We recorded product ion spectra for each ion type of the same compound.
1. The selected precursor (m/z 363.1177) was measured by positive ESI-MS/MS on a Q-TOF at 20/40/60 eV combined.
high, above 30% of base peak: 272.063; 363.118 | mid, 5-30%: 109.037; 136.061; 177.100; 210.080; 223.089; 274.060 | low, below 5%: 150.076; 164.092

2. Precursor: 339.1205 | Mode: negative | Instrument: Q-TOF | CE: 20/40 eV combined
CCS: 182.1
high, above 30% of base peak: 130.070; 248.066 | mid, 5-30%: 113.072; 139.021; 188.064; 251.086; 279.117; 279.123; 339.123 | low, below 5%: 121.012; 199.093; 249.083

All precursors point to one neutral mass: 340.1285 from 363.1177 as [M+Na]+, 340.1278 from 339.1205 as [M-H]-.
formula	C16H24N2O2S2
fragments	from the [M-H]- precursor, 279.117 C14H19N2O2S-; 251.086 C12H15N2O2S-; 248.066 C9H16N2O2S2-; 130.070 C6H12NS-; 113.072 C5H9N2O-
smiles	CC1(C)CN(C(=O)NCCS(=O)Cc2ccccc2)CCS1
